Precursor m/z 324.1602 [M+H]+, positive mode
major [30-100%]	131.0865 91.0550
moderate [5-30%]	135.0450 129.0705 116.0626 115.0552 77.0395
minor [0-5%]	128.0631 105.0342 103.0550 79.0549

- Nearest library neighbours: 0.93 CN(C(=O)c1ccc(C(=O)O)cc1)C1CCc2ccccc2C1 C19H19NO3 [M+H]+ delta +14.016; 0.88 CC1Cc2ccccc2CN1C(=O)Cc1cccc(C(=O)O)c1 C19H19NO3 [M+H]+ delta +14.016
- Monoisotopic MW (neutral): 323.1521
- Which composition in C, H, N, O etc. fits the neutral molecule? C20H21NO3
- Best-matching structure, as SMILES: O=C(CCc1cccc2c1OCO2)NCC1CCc2ccccc21
- Instrument: Bruker timsTOF Pro 2
- Energy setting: 60 eV
- CCS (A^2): 175.9
